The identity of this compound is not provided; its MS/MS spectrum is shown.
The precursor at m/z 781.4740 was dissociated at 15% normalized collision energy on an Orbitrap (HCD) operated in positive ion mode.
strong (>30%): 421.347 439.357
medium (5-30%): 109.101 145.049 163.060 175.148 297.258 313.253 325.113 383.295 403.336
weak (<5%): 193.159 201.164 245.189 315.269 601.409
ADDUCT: [M+H-H2O]+
PRECURSOR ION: C42H69O13+
FRAGMENTS: 439.357 C30H47O2+; 421.347 C30H45O+; 403.336 C30H43+; 383.295 C26H39O2+; 175.148 C13H19+; 163.060 C6H11O5+; 145.049 C6H9O4+; 109.101 C8H13+
FORMULA: C42H70O14
RDBE: 8
SMILES: CC(=CCCC(CO)C1CCC2(C)C3CCC4C(C)(C)C(OC5OC(CO)C(O)C(O)C5O)CC(O)C45CC35CCC12C)COC1OC(CO)C(O)C(O)C1O
